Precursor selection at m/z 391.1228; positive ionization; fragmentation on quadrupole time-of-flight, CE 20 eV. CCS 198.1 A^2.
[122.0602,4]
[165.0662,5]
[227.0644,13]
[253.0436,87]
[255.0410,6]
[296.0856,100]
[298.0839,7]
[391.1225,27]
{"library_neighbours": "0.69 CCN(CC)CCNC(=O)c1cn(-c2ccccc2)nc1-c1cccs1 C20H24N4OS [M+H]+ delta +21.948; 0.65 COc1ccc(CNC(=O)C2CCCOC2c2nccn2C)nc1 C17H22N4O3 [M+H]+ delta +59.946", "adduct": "[M+H]+", "neutral_mass": "390.1150", "formula": "C21H18N4O2S", "fragments": "296.0856 C16H14N3OS+, 253.0436 C14H9N2OS+, 227.0644 C13H11N2S+", "rdbe": "15", "groups": "amide; benzene ring; pyridine; thiophene; pyrazole", "smiles": "c1c(C(=O)NCCn2ccccc2=O)c(-c2cccs2)nn1-c1ccccc1"}
